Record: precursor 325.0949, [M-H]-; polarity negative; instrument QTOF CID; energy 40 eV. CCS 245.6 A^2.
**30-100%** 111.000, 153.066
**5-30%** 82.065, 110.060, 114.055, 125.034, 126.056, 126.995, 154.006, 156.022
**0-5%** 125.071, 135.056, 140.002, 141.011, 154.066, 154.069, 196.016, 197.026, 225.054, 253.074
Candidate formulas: C11H17F3N4O2S (-0.8 ppm), C15H19ClN2O4 (-3.6 ppm), C8H19Cl2F3N6 (+6.6 ppm); 62 CHNOPSFCl formulas within 10 ppm
Top-ranked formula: C15H19ClN2O4
Note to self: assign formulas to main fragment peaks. 153.066 C7H9N2O2-; 126.056 C6H8NO2-; 111.000 C6H4Cl-
Top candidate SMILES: COc1ccc(Cl)cc1CNC(=O)CN1CCCC1C(=O)O
